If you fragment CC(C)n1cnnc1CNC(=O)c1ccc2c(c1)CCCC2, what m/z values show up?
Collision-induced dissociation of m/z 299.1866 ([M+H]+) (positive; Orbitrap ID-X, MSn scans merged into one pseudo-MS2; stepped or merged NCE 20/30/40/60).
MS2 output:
low abundance [up to 5%]: 103.054 [C8H7+], 257.140 [C14H17N4O+]
less abundant [5 to 30%]: 65.039, 115.054 [C9H7+], 116.062 [C9H8+], 128.062 [C10H8+], 129.070 [C10H9+], 131.085 [C10H11+], 149.096, 299.187 [C17H23N4O+]
abundant [over 30%]: 91.054 [C7H7+], 159.080 [C11H11O+]
